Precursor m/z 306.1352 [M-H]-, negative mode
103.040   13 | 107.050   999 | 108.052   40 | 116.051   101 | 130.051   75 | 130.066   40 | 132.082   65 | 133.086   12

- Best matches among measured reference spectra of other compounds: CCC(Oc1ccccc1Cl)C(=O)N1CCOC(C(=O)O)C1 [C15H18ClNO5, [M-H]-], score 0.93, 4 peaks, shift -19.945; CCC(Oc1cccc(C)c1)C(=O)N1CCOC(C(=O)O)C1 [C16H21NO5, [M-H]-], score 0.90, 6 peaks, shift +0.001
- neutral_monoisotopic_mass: 307.1420
- Formulas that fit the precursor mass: C9H21N7O3S (-0.6 ppm), C16H21NO5 (+1.6 ppm), C17H17N5O (-2.7 ppm); 24 CHNOPSFCl formulas within 10 ppm
- Assigned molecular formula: C16H21NO5
- Enter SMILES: CCC(Oc1ccccc1C)C(=O)N1CCOC(C(=O)O)C1
- Instrument: Bruker timsTOF Pro 2
- CE: 40 eV
- CCS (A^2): 182.7
